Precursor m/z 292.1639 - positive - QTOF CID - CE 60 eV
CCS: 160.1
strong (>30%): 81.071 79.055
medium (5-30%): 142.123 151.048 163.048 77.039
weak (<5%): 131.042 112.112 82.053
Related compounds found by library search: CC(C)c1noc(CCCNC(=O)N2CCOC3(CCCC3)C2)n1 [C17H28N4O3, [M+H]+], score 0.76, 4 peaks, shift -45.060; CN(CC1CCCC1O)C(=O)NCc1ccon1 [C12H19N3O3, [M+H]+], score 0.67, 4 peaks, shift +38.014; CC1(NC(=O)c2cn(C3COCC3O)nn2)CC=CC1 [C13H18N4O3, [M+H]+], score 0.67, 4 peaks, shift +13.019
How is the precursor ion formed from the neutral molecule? [M+H]+
Possible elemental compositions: C9H22N7O2P (-2.2 ppm), C13H20F3N3O (+2.7 ppm), C8H21N9OS (-8.1 ppm); 15 CHNOPSFCl formulas within 10 ppm
Candidate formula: C13H20F3N3O
What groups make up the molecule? alcohol, tertiary amine, imidazole, trifluoromethyl
Structure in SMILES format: CN(Cc1nccn1CC(F)(F)F)C1CCCCC1O
